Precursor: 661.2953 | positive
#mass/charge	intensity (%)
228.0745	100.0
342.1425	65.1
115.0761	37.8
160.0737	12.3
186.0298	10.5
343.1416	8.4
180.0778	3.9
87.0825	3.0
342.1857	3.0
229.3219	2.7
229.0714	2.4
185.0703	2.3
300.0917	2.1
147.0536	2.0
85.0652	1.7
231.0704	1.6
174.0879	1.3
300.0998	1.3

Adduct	[2M+Na]+
Formula	C16H21N3O4
Fragments	342.1425 C16H21N3NaO4+; 228.0745 C10H11N3NaO2+; 186.0298 C9H4N3O2+; 160.0737 C8H11NNaO+; 115.0761 C6H11O2+
Smiles	COC1(c2noc(-c3ncccc3OC(C)C)n2)CCOCC1
Instrument	Bruker timsTOF Pro 2
Collision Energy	60 eV
Ccs	253.7
